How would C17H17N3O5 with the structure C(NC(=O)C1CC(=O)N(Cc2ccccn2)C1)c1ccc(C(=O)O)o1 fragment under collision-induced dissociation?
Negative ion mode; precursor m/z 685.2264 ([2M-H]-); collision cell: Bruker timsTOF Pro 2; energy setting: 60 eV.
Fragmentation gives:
178.0506 <100> C9H8NO3-
218.0934 <23> C11H12N3O2-
298.1193 <39> C16H16N3O3-
Collision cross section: 250.0
